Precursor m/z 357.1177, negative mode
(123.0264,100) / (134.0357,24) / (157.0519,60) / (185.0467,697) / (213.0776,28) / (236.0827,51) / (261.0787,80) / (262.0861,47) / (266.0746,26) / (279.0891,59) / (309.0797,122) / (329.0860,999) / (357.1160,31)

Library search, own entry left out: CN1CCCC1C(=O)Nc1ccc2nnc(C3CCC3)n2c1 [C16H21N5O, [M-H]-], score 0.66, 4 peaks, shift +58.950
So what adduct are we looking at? [M-H]-
Which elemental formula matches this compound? C18H16F2N4O2
Main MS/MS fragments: 329.0860 C16H11F2N4O2-; 309.0797 C16H10FN4O2-; 279.0891 C15H11N4O2-; 261.0787 C15H9N4O-; 185.0467 C9H5N4O-; 157.0519 C8H5N4-
Which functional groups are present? amide, benzene ring, pyridine
Which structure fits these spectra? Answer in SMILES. O=C(Nc1ccc2nnc(C3CCC3)n2c1)c1cccc(OC(F)F)c1
Instrument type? Bruker timsTOF Pro 2
Collision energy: 40 eV
Collision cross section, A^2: 188.8
